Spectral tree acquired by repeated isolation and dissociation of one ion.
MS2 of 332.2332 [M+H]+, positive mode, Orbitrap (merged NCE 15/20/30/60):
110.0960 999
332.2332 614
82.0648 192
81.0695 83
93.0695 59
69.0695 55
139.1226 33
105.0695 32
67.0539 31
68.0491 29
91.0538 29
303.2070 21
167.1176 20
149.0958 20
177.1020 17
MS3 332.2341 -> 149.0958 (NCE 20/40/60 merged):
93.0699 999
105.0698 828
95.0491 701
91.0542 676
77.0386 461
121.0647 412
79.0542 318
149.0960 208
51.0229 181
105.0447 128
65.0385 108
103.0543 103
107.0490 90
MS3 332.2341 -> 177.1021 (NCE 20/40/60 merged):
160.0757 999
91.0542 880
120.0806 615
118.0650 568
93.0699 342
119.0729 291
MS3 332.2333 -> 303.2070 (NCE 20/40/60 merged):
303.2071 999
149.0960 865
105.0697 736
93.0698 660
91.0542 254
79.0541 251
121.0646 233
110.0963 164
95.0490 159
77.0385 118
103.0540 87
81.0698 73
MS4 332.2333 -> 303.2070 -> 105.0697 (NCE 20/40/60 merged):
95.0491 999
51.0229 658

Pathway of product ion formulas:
C19H30N3O2+ -(C9H17N3O)-> C10H13O+
C19H30N3O2+ -(C9H17NO)-> C10H13N2O+
C19H30N3O2+ -(CH3N)-> C18H27N2O2+ -(C10H18N2O2)-> C8H9+
Q: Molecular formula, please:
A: C19H29N3O2
Q: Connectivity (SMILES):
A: CCOCc1ccc(CNC(=O)CNC2CCNC23CCC3)cc1
